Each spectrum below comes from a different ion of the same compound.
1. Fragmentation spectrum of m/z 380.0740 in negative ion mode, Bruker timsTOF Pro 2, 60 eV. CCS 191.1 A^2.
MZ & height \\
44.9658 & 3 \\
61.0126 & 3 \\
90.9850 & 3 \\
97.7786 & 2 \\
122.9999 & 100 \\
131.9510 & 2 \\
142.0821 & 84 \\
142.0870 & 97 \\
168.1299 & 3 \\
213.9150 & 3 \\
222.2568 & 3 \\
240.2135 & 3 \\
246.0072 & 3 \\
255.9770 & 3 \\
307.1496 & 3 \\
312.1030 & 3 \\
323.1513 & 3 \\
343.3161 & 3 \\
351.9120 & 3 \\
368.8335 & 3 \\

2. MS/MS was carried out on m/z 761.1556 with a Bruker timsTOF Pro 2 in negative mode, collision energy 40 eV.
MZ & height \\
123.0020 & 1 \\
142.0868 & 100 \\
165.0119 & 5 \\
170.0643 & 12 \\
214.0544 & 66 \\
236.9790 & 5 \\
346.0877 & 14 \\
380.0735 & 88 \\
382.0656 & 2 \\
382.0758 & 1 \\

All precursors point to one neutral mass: 381.0813 from 380.0740 as [M-H]-; 381.0814 from 761.1556 as [2M-H]-.
FORMULA: C16H19N3O4S2
FRAGMENTS: from the [2M-H]- precursor, 214.0544 C9H12NO3S-; 170.0643 C8H12NOS-; 165.0119 C7H5N2OS-; 142.0868 C7H12NO2-
SMILES: CC1CCC(C(=O)O)CN1C(=O)CSCc1cc(=O)n2ccsc2n1
